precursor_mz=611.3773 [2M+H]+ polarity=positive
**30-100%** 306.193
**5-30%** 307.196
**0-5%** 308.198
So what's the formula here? C15H23N5O2
What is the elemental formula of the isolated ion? C30H47N10O4+
What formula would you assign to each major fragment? 306.193 C15H24N5O2+
Instrument: Bruker timsTOF Pro 2
Energy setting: 20 eV
Collision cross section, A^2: 258.5
